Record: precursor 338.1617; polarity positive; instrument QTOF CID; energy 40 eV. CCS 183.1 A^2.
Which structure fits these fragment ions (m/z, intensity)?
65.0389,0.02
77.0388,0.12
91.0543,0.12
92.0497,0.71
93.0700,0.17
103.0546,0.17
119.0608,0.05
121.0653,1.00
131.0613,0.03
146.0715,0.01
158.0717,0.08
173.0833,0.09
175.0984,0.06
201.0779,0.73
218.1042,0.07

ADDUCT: [M+H]+
NEUTRAL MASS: 337.1539
PRECURSOR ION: C18H20N5O2+
FRAGMENTS: 201.0779 C10H9N4O+; 121.0653 C8H9O+; 103.0546 C8H7+; 93.0700 C7H9+; 92.0497 C6H6N+
DIAGNOSTIC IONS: 91.0543 = benzyl/tropylium; 77.0388 = phenyl
FORMULA: C18H19N5O2
RDBE: 12
GROUPS: phenol, urea, benzene ring, pyridine, pyrazole
SMILES: CC(NC(=O)Nc1cnn(Cc2ccccn2)c1)c1cccc(O)c1
